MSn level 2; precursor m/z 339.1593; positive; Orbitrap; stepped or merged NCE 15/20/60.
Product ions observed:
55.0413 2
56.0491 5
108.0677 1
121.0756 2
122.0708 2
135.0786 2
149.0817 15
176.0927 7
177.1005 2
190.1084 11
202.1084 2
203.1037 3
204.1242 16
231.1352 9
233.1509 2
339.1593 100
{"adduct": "[M+H]+", "fragments": "231.1352 C11H15N6+, 204.1242 C10H14N5+, 190.1084 C9H12N5+, 176.0927 C8H10N5+, 149.0817 C7H9N4+, 56.0491 C3H6N+", "formula": "C14H22N6O2S", "groups": "aniline nitrogen, sulfonamide, piperazine", "smiles": "CCCS(=O)(=O)N1CCN(c2ccc3nnc(CC)n3n2)CC1"}
